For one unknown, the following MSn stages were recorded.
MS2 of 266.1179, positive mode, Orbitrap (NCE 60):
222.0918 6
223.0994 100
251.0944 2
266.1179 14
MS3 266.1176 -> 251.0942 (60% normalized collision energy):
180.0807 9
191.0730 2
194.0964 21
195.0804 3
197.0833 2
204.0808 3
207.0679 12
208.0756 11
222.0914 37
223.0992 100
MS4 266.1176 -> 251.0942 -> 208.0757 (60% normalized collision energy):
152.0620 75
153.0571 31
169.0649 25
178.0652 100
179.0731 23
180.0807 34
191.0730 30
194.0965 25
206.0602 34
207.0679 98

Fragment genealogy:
C17H16NO2+ -(CH3)-> C16H13NO2+ -(C2H3O)-> C14H10NO+
Question: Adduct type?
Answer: [M+H]+
Question: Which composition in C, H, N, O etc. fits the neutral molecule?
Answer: C17H15NO2
Question: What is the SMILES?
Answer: COc1ccc2c(-c3ccc(O)c(C)c3)ccnc2c1
